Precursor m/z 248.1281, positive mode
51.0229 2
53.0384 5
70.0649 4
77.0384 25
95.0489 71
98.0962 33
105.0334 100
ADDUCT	[M+H]+
FORMULA	C14H17NO3
FRAGMENTS	105.0334 C7H5O+; 98.0962 C6H12N+; 95.0489 C6H7O+; 77.0384 C6H5+; 70.0649 C4H8N+; 53.0384 C4H5+
DIAGNOSTIC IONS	105.0334 = benzoyl, 77.0384 = phenyl
RDBE	7
GROUPS	carboxylic acid; amide; benzene ring; piperidine
SMILES	C1CCCC(C)(C(=O)O)N1C(=O)c1ccccc1
INSTRUMENT	Orbitrap ID-X
COLLISION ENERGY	NCE 60%
